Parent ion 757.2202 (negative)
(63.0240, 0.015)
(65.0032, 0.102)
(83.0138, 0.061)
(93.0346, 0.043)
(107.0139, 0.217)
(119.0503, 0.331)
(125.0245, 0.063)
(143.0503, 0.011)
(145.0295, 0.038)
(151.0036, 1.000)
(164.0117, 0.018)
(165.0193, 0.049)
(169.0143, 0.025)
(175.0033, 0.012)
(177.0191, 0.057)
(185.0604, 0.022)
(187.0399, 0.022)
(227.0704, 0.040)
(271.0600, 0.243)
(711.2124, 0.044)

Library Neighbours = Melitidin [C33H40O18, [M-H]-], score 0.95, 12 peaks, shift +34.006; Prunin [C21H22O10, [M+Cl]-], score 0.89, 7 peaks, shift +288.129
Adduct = [M+HCOO]-
Formula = C32H40O18
Fragments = 271.0600 C15H11O5-, 177.0191 C9H5O4-, 151.0036 C7H3O4-, 125.0245 C6H5O3-, 119.0503 C8H7O-, 107.0139 C6H3O2-, 83.0138 C4H3O2-, 65.0032 C4HO-
Class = Phenylpropanoids and polyketides > Flavonoids > Flavonoid glycosides
Name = Theaflavanoside II
Smiles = CC1OC(OC2C(Oc3cc(O)c4c(c3)OC(c3ccc(O)cc3)CC4=O)OC(COC3OCC(O)C(O)C3O)C(O)C2O)C(O)C(O)C1O
Instrument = Orbitrap ID-X
Collision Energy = stepped or merged NCE 15/20/60
